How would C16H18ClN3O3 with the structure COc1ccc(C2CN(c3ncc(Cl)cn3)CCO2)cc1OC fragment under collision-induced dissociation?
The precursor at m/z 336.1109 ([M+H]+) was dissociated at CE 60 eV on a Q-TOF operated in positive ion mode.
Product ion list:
112.991, 1.00 "C4H2ClN2+"
130.017, 0.98 "C4H5ClN3+"
156.033, 0.87 "C6H7ClN3+"
114.011, 0.73
129.022, 0.68
91.055, 0.56 "C7H7+"
154.017, 0.52 "C6H5ClN3+"
142.017, 0.44 "C5H5ClN3+"
115.006, 0.34 "C4H4ClN2+"
204.033, 0.29
205.040, 0.29
119.050, 0.29 "C8H7O+"
107.049, 0.27 "C7H7O+"
103.054, 0.26 "C8H7+"
115.055, 0.25 "C9H7+"
103.006, 0.23
229.040, 0.22
77.039, 0.21 "C6H5+"
140.001, 0.20 "C5H3ClN3+"
131.050, 0.19 "C9H7O+"
Collision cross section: 173.7
